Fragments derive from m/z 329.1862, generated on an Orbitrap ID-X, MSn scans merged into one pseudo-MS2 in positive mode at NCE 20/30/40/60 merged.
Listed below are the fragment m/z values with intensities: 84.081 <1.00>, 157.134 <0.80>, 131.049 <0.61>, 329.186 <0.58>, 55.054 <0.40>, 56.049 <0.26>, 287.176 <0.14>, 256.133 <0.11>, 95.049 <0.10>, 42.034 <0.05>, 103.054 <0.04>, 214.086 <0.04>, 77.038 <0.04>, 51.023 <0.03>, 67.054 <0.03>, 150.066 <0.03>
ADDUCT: [M+H]+
FORMULA: C19H24N2O3
FRAGMENTS: 157.134 C8H17N2O+, 131.049 C9H7O+, 84.081 C5H10N+, 56.049 C3H6N+, 55.054 C4H7+
SMILES: CC(=O)N(C)C1CCN(C(=O)CCc2cc3ccccc3o2)CC1
